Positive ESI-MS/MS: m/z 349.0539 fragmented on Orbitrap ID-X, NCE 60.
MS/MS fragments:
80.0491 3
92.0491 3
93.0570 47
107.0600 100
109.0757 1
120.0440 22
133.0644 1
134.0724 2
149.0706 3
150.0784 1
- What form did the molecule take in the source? [M+H]+
- What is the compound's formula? C16H17BrN2O2
- Functional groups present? amide, benzene ring, pyridine, aryl bromide
- Deduced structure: O(CC(=O)NCc1cccnc1)c1c(C)cc(C)cc1Br
